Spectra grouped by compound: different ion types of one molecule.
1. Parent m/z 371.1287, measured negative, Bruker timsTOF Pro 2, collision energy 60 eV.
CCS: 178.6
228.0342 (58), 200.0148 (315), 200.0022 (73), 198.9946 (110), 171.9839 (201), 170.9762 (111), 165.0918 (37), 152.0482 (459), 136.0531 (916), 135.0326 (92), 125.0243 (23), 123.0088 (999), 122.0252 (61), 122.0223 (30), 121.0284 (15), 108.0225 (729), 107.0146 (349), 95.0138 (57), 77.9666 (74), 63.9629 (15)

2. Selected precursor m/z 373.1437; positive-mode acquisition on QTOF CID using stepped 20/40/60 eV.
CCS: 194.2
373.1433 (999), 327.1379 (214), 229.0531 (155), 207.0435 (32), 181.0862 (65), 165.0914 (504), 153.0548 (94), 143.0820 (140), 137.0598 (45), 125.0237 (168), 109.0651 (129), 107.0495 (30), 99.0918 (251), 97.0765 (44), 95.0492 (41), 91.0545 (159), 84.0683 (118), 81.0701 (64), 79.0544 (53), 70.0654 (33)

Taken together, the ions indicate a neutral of 372.1360 from 371.1287 as [M-H]-; 372.1364 from 373.1437 as [M+H]+.
formula	C16H24N2O6S
fragments	from the [M+H]+ precursor, 327.1379 C15H23N2O4S+; 229.0531 C10H13O4S+; 165.0914 C10H13O2+; 99.0918 C5H11N2+; 91.0545 C7H7+
smiles	c1cc(S(=O)(=O)N2CCN(CC(=O)O)CC2)cc(OCC)c1OCC
